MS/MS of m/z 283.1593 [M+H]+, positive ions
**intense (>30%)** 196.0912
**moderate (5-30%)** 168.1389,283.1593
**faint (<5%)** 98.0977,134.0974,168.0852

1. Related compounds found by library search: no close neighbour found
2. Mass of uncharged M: 282.1514
3. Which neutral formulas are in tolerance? C10H23FN4O2S (-2.0 ppm), C13H22N4OS (+2.1 ppm), C12H24ClFN2O2 (+3.5 ppm), C10H26N4OS2 (-9.9 ppm); 18 CHNOPSFCl formulas within 10 ppm
4. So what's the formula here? C13H22N4OS
5. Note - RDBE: 5
6. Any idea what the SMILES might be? CCCNC(=O)C1(NCc2csnn2)CCCCC1
7. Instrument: Bruker timsTOF Pro 2
8. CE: 20 eV
9. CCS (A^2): 169.6
